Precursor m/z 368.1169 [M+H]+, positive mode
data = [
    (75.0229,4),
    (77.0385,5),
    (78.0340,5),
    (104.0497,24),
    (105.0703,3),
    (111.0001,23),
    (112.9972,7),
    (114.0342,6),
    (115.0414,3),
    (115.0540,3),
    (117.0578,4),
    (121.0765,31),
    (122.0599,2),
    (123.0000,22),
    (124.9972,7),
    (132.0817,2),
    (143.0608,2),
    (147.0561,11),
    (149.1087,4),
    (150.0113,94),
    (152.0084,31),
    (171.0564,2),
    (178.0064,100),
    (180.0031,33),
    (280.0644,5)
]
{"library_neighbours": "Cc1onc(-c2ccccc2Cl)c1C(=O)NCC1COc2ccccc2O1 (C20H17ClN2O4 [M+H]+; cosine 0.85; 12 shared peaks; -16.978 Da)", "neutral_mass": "367.1088", "candidate_formulas": "C10H18F5N5O2S (-1.4 ppm), C20H18ClN3O2 (+2.4 ppm), C10H21F3N3O6P (-6.5 ppm); 108 CHNOPSFCl formulas within 10 ppm", "formula": "C20H18ClN3O2", "fragments": "280.0644 C16H11ClN3+; 178.0064 C9H5ClNO+; 150.0113 C8H5ClN+; 147.0561 C8H7N2O+; 121.0765 C7H9N2+; 114.0342 C8H4N+; 111.0001 C6H4Cl+; 104.0497 C7H6N+", "smiles": "Cc1onc(-c2ccccc2Cl)c1C(=O)Nc1ccc(C2CCC2)cn1", "name": "3-(2-chlorophenyl)-N-(5-cyclobutylpyridin-2-yl)-5-methyl-1,2-oxazole-4-carboxamide", "instrument": "Bruker timsTOF Pro 2", "collision_energy": "60 eV", "ccs": "187.5"}
